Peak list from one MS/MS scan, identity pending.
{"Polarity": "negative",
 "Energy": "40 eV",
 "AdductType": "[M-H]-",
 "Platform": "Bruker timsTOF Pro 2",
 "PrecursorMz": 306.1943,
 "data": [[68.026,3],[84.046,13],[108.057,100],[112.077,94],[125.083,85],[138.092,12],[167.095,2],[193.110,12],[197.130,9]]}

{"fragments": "138.092 C8H12NO-; 125.083 C5H9N4-; 112.077 C6H10NO-; 108.057 C5H6N3-; 84.046 C4H6NO-", "formula": "C15H25N5O2", "rdbe": "6", "name": "3-(cyclopentylformamido)-N-[1-(4H-1,2,4-triazol-3-yl)propyl]butanamide", "smiles": "CCC(NC(=O)CC(C)NC(=O)C1CCCC1)c1nnc[nH]1"}
